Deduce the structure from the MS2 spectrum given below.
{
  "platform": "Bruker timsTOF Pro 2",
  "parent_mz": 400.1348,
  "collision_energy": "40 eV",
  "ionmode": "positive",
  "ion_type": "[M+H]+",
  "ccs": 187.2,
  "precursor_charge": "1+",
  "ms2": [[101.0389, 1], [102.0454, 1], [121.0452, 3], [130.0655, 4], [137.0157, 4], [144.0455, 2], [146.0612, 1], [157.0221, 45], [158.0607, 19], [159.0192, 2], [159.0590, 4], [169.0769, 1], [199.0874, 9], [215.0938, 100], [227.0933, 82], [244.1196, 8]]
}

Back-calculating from [M+H]+, 400.1348 - 1.0073 yields a neutral mass of 399.1275 Da.
Elemental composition C20H19ClFN5O (+3.3 ppm, RDBE 13), picked from 144 formulas within 10 ppm.
What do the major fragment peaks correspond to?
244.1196 C12H14N5O+, loss of C8H6ClF
227.0933 C12H11N4O+, loss of C8H9ClFN
157.0221 C8H7ClF+, loss of C12H13N5O
137.0157 C8H6Cl+, loss of C12H14FN5O
130.0655 C9H8N+, loss of C11H12ClFN4O
Q: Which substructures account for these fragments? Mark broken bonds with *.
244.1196 *NCc1nnc2n(C)c(=O)c3cc(C)ccc3n12
227.0933 *Cc1nnc2n(C)c(=O)c3cc(C)ccc3n12
157.0221 *C(C)c1ccc(F)cc1Cl
137.0157 *c1ccc(C(*)C)c(Cl)c1
The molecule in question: 1-({[1-(2-chloro-4-fluorophenyl)ethyl]amino}methyl)-4,7-dimethyl-4H,5H-[1,2,4]triazolo[4,3-a]quinazolin-5-one (C20H19ClFN5O), SMILES Cc1ccc2c(c1)c(=O)n(C)c1nnc(CNC(C)c3ccc(F)cc3Cl)n21.
